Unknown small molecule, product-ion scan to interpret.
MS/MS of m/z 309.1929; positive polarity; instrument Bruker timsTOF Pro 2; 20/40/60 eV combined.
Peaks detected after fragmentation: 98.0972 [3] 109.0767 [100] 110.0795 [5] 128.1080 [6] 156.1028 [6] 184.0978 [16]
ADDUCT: [M+H]+
NEUTRAL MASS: 308.1848
PRECURSOR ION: C15H25N4O3+
FRAGMENTS: 184.0978 C9H14NO3+, 156.1028 C8H14NO2+, 128.1080 C7H14NO+, 109.0767 C6H9N2+
FORMULA: C15H24N4O3
RDBE: 6
GROUPS: amide; lactam; methoxy; pyrazole
SMILES: COC1CCCCN(CC(=O)NCc2cn(C)nc2C)C1=O
NAME: N-[(1,3-dimethyl-1H-pyrazol-4-yl)methyl]-2-(3-methoxy-2-oxoazepan-1-yl)acetamide
